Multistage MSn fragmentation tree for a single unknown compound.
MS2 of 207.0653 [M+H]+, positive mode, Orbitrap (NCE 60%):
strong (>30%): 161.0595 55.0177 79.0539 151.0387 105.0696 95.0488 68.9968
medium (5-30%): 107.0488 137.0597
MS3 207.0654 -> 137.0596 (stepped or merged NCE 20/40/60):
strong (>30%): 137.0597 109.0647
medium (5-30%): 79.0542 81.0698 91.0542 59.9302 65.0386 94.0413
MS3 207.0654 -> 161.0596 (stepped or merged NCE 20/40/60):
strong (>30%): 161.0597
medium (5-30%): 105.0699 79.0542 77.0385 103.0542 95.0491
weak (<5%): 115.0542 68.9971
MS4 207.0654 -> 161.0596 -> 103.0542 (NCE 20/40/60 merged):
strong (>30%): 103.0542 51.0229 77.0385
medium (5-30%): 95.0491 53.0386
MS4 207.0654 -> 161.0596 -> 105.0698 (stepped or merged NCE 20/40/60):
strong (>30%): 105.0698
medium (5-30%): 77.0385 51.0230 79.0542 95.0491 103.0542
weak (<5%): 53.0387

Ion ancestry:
C11H11O4+ -(CH2O2)-> C10H9O2+ -(C2H2O2)-> C8H7+
C11H11O4+ -(CH2O2)-> C10H9O2+ -(C2O2)-> C8H9+
FORMULA: C11H10O4
CLASS: Phenylpropanoids and polyketides > Isocoumarins and derivatives
SMILES: Oc1cc(C)c2cc(CO)oc(=O)c2c1
